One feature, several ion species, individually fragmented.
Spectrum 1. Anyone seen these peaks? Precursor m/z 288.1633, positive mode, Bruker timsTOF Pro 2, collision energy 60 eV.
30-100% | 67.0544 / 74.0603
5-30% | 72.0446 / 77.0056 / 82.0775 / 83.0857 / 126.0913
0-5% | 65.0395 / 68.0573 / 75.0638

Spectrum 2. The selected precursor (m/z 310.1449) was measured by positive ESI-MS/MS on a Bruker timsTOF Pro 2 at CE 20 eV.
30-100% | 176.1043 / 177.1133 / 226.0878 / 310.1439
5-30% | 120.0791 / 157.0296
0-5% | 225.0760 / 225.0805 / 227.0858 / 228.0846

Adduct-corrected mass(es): 287.1560 from 288.1633 as [M+H]+, 287.1557 from 310.1449 as [M+Na]+.
- Molecular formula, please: C14H25NO3S
- Assign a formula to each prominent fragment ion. from the [M+Na]+ precursor, 226.0878 C9H17NNaO2S+, 177.1133 C9H16NNaO+, 176.1043 C9H15NNaO+, 157.0296 C5H10NaO2S+, 120.0791 C6H11NNa+
- Putative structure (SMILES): CC1OCCC1S(=O)C(C)C(=O)NC1CCCCC1
- What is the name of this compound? N-cyclohexyl-2-[(2-methyloxolan-3-yl)sulfinyl]propanamide
